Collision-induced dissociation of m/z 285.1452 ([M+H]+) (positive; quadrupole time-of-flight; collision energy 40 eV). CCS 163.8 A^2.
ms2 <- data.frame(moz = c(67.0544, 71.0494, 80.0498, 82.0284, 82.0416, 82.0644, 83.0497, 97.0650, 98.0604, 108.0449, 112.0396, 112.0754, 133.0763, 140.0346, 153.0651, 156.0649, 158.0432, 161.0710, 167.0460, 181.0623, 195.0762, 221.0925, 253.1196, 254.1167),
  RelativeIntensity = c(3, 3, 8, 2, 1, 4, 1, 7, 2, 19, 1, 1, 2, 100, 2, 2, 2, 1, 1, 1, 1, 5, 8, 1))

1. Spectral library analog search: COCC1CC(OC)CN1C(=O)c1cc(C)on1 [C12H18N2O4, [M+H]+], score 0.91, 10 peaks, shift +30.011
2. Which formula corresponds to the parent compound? C13H20N2O5
3. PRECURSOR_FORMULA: C13H21N2O5+
4. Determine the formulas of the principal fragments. 253.1196 C12H17N2O4+, 221.0925 C11H13N2O3+, 140.0346 C6H6NO3+, 108.0449 C6H6NO+, 97.0650 C6H9O+, 82.0644 C5H8N+, 80.0498 C5H6N+
5. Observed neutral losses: CH4O (methanol) to 253.1196
6. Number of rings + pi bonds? 5
7. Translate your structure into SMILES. COCc1cc(C(=O)N2CC(OC)CC2COC)no1
